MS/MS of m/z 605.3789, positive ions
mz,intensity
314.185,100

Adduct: [2M+Na]+. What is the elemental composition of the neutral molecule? C16H25N3O2. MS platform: Bruker timsTOF Pro 2. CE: 20 eV. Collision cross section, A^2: 249.3.
